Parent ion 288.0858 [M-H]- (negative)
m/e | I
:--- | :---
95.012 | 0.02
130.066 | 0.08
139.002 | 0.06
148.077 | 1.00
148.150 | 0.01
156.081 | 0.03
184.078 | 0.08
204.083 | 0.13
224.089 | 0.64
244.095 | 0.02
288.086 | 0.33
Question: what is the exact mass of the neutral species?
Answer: 289.0926
Question: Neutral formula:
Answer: C13H14F3NO3
Question: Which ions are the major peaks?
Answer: 224.089 C12H12F2NO-; 204.083 C12H11FNO-; 156.081 C11H10N-; 148.077 C9H10NO-; 139.002 C4H2F3O2-; 130.066 C9H8N-
Question: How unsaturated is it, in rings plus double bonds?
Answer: 6
Question: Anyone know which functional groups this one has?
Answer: carboxylic acid, amide, benzene ring, trifluoromethyl
Question: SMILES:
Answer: Cc1ccc(C)c(C(=O)NC(CC(=O)O)C(F)(F)F)c1
Question: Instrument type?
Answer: Bruker timsTOF Pro 2
Question: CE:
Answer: stepped 20/40/60 eV
Question: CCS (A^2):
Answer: 163.2
